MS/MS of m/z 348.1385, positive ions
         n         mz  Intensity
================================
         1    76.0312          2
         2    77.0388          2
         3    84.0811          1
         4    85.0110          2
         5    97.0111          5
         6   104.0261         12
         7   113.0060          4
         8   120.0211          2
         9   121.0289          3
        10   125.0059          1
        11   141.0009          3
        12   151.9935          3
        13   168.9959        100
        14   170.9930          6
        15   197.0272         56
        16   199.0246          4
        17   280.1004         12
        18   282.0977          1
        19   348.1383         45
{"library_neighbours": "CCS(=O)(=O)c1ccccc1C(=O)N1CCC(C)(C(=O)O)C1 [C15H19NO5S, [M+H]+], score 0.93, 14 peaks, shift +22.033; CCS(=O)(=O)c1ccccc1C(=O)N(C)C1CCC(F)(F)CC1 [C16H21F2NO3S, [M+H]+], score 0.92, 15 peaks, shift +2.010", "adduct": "[M+H]+", "neutral_mass": "347.1304", "formula": "C17H21N3O3S", "fragments": "280.1004 C14H18NO3S+; 197.0272 C9H9O3S+; 168.9959 C7H5O3S+; 141.0009 C6H5O2S+; 113.0060 C5H5OS+; 97.0111 C5H5S+", "groups": "amide; sulfone; benzene ring; piperidine; pyrazole", "smiles": "CCS(=O)(=O)c1ccccc1C(=O)N1CCCC(n2cccn2)C1", "instrument": "Bruker timsTOF Pro 2", "collision_energy": "20/40/60 eV combined", "ccs": "172.0"}
